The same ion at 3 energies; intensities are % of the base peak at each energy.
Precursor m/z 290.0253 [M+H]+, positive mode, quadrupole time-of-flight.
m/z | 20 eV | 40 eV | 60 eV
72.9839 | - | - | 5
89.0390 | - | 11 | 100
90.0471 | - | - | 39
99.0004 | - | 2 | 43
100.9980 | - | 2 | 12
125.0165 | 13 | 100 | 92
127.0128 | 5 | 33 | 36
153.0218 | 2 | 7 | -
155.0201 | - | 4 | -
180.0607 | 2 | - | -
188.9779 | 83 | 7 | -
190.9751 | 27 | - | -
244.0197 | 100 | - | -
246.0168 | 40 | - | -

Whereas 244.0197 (C10H11ClNO2S+) is the most intense fragment under gentle conditions, 89.0390 (C7H5+) prevails under harsh ones.
- Main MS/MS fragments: 244.0197 C10H11ClNO2S+, 188.9779 C7H6ClO2S+, 125.0165 C7H6Cl+, 90.0471 C7H6+, 89.0390 C7H5+
- Which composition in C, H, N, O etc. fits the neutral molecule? C11H12ClNO4S
- Structure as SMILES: Cc1cc(S(=O)(=O)N2CCC2C(=O)O)ccc1Cl
